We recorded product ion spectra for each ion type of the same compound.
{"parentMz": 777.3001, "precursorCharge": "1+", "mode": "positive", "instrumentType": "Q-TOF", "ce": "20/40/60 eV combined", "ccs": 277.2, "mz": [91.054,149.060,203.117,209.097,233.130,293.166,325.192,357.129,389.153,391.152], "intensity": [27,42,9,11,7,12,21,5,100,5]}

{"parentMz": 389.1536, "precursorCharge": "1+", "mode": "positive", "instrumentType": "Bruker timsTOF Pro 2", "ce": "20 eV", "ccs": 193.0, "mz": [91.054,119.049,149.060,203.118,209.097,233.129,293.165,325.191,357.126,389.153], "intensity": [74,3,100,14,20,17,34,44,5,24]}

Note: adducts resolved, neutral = 388.1464 from 777.3001 as [2M+H]+, 388.1463 from 389.1536 as [M+H]+.
1. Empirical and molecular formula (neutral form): C20H24N2O4S
2. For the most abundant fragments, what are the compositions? from the [2M+H]+ precursor, 389.153 C20H25N2O4S+; 233.130 C13H17N2O2+; 203.117 C12H15N2O+; 149.060 C9H9O2+; 91.054 C7H7+
3. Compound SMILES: COCc1cccc(C(=O)N2CCN(S(=O)(=O)Cc3ccccc3)CC2)c1
